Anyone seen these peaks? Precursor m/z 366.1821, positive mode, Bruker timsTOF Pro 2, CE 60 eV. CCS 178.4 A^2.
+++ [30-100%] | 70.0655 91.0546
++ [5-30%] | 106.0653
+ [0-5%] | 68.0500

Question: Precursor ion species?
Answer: [M+H]+
Question: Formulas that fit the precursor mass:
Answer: C19H28NO4P (-2.1 ppm), C21H23N3O3 (+2.4 ppm), C11H24FN9O2S (-2.6 ppm), C14H20FN9O2 (+6.6 ppm), C18H24F5NO (-8.2 ppm); 54 CHNOPSFCl formulas within 10 ppm
Question: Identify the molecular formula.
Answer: C21H23N3O3
Question: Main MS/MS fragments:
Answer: 106.0653 C7H8N+; 91.0546 C7H7+; 70.0655 C4H8N+
Question: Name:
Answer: N-[(4-carbamoylphenyl)methyl]-1-(2-phenylacetyl)pyrrolidine-2-carboxamide
Question: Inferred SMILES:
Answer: NC(=O)c1ccc(CNC(=O)C2CCCN2C(=O)Cc2ccccc2)cc1
